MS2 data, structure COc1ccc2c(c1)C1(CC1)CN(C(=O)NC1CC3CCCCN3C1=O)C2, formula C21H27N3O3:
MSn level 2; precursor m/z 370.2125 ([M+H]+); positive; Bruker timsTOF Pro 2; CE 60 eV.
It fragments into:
173.095:22[C12H13O+] 158.073:100[C9H8N3+] 143.050:15[C10H7O+] 141.070:25[C11H9+] 138.092:25[C8H12NO+] 130.078:13[C10H10+] 128.063:15[C10H8+] 115.055:33[C9H7+]
CCS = 196.6
